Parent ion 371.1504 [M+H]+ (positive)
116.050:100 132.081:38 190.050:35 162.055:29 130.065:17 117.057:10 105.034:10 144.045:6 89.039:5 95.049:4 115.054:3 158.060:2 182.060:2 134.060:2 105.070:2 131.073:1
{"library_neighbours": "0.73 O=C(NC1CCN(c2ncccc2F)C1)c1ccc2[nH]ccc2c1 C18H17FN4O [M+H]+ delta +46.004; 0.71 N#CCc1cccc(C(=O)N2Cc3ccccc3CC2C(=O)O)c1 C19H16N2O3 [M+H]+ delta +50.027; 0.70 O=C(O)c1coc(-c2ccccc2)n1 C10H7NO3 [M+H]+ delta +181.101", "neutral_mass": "370.1430", "formula": "C22H18N4O2", "groups": "amide; benzene ring; pyrazole", "smiles": "O=C(c1coc(-c2ccccc2)n1)N1CC(n2cccn2)Cc2ccccc21", "instrument": "Orbitrap ID-X", "collision_energy": "NCE 60%"}
